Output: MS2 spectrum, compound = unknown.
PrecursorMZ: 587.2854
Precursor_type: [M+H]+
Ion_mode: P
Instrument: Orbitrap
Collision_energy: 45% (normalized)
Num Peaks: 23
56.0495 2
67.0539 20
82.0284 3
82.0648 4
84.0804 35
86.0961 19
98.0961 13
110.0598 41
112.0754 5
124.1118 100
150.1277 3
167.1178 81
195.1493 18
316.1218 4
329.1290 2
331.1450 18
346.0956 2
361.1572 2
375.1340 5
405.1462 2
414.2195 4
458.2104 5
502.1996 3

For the [M+H]+ case the neutral comes to 587.2854 - 1.0073 = 586.2781 Da.
5 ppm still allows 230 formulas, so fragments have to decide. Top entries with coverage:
C27H39N8O5P 0.0 ppm, 97%
C29H42F3N2O5P -0.4 ppm, 97%
C34H39FN4O2S +0.6 ppm, 97%
C33H38N4O6 -1.7 ppm, 97%
Rather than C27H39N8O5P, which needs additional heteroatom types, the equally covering C33H38N4O6 is selected (-1.7 ppm, RDBE 17).
Explained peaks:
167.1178 C9H15N2O+, loss of C24H24N2O5
124.1118 C8H14N+, loss of C25H25N3O6
110.0598 C6H8NO+, loss of C27H31N3O5
84.0804 C5H10N+, loss of C28H29N3O6; tetrahydropyridinium (piperidine type)
67.0539 C5H7+, loss of C28H32N4O6
Structural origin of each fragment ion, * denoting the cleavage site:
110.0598 *C(=O)N1CCC(*)CC1
84.0804 *N1CCCCC1
67.0539 *CCCCC*
NP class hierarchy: Alkaloids; Tryptophan alkaloids; Pyrroloquinoline alkaloids
Has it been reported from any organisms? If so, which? Taiwanofungus camphoratus, Glycyrrhiza glabra
The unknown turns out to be irinotecan; its formula is C33H38N4O6 and its SMILES is CCc1c2c(nc3ccc(OC(=O)N4CCC(N5CCCCC5)CC4)cc13)-c1cc3c(c(=O)n1C2)COC(=O)C3(O)CC.
